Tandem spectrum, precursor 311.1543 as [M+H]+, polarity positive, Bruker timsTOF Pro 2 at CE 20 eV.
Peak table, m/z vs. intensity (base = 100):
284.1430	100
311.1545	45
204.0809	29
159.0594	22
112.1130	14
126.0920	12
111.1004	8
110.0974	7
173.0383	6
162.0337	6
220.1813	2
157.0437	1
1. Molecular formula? C14H22N4O2S
2. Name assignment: N-(1-cyanocyclohexyl)-N-methyl-1-(propan-2-yl)-1H-imidazole-4-sulfonamide
3. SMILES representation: CC(C)n1cnc(S(=O)(=O)N(C)C2(C#N)CCCCC2)c1
